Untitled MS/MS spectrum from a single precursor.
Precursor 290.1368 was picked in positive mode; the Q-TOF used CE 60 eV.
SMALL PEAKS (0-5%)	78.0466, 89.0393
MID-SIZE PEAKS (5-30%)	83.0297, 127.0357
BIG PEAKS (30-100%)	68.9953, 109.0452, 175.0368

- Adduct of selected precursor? [M+H]+
- Enter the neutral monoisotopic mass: 289.1290
- Precursor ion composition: C14H19F3NO2+
- List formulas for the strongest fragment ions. 175.0368 C8H6F3O+; 127.0357 C7H5F2+; 78.0466 C6H6+; 68.9953 CF3+
- Formula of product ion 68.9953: CF3+
- Mass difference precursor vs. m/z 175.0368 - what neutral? C6H13NO
- Anyone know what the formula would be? C14H18F3NO2
- Note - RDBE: 5
- Notes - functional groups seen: alcohol; secondary amine; benzene ring; trifluoromethyl
- Structure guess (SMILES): C(F)(F)(F)Oc1ccc(CNC2CCC(CO)C2)cc1
